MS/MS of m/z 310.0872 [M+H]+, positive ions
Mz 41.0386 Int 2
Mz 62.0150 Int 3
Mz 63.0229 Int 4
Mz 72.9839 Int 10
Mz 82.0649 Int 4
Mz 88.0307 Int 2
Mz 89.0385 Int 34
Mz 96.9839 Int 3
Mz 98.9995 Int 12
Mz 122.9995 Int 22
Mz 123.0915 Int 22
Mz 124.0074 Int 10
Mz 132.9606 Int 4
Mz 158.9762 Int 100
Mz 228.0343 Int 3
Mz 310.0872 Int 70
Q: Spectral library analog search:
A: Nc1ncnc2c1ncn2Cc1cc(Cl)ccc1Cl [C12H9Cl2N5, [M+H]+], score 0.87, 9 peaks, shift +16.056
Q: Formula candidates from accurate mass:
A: C15H17Cl2N3 (-0.1 ppm), C13H13ClFN5O (+2.1 ppm), C11H18ClFN3O2P (-3.2 ppm); 28 CHNOPSFCl formulas within 5 ppm
Q: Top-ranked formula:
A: C15H17Cl2N3
Q: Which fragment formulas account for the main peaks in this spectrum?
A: 158.9762 C7H5Cl2+, 124.0074 C7H5Cl+, 123.0915 C7H11N2+, 122.9995 C7H4Cl+, 89.0385 C7H5+
Q: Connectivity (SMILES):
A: Cc1nccn1CC1CN(Cc2ccc(Cl)cc2Cl)C1
Q: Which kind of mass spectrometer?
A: Orbitrap ID-X, MSn scans merged into one pseudo-MS2
Q: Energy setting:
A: NCE 20/40/45/60 merged
